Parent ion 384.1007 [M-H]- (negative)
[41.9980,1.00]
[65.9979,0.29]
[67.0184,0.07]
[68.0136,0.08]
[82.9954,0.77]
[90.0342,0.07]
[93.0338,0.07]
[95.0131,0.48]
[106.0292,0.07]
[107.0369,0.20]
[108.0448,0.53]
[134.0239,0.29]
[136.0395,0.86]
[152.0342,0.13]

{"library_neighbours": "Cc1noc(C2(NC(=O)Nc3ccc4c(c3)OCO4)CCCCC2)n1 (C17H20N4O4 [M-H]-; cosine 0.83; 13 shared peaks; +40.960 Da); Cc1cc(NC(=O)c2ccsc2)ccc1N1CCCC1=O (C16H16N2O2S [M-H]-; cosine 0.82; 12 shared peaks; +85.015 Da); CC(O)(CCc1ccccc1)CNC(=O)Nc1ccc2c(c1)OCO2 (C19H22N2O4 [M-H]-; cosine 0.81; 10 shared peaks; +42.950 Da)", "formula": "C19H19N3O4S", "smiles": "c1(C(=O)NC2CC3CC2N(C(=O)Nc2ccc4c(c2)OCO4)C3)cccs1", "instrument": "Orbitrap ID-X", "collision_energy": "NCE 60%"}
